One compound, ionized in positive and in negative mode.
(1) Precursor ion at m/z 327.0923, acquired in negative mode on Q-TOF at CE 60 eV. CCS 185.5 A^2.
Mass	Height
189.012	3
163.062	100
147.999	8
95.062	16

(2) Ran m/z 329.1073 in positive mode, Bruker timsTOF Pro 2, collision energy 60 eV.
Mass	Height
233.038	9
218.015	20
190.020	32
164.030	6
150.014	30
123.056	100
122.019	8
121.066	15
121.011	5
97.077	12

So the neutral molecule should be 328.0996 from 327.0923 as [M-H]-; 328.1000 from 329.1073 as [M+H]+.
Which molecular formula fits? C16H16N4O2S. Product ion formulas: from the [M-H]- precursor, 189.012 C9H5N2OS-, 95.062 C5H7N2-. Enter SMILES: COc1ccc(-c2csc(NC(=O)c3cc(C)nn3C)n2)cc1.
